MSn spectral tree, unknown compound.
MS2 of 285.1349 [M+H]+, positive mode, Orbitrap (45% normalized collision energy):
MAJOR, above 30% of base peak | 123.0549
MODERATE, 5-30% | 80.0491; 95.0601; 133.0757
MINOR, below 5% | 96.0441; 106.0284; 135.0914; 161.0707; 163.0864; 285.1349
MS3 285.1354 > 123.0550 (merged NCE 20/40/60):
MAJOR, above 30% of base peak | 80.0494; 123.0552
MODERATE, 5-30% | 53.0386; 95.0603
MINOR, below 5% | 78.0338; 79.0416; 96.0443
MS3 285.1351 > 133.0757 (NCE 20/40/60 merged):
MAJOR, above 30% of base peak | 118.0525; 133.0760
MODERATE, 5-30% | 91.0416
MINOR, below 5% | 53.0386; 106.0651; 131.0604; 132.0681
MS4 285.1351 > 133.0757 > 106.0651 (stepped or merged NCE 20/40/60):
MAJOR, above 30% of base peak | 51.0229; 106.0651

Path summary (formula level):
C15H17N4O2+ -(C9H10N2O)-> C6H7N2O+
C15H17N4O2+ -(C7H8N2O2)-> C8H9N2+ -(CHN)-> C7H8N+
{"formula": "C15H16N4O2", "smiles": "O=C(NC1(c2ncccn2)CCOCC1)c1ccncc1"}
